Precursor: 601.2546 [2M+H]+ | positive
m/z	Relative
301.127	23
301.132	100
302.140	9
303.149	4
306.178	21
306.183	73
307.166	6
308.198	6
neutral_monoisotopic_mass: 300.1222
Suggest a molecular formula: C15H16N4O3
Which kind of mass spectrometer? Bruker timsTOF Pro 2
Collision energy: 20 eV
